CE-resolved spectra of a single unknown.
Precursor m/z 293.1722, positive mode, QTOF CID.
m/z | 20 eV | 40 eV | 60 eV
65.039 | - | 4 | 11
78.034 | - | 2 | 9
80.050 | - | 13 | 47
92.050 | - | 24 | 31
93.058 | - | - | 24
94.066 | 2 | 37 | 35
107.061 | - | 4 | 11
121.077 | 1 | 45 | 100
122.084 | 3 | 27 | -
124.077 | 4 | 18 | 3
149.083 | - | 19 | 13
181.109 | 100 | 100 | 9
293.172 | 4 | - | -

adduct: [M+H]+
formula: C13H20N6O2
smiles: c1(C2CN(Cc3nc(CCC)no3)CC2OC)c[nH]nn1
name: 5-{[(3S,4S)-3-methoxy-4-(1H-1,2,3-triazol-4-yl)pyrrolidin-1-yl]methyl}-3-propyl-1,2,4-oxadiazole
